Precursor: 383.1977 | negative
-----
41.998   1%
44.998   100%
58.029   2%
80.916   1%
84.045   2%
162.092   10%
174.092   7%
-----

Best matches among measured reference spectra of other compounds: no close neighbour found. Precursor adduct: [M+HCOO]-. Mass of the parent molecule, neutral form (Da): 338.1994. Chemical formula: C21H26N2O2. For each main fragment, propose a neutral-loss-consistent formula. 174.092 C11H12NO-; 162.092 C10H12NO-. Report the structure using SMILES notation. CC(NC(=O)CCCC(=O)NC(C)c1ccccc1)c1ccccc1. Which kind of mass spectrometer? Orbitrap ID-X. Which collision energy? NCE 60.
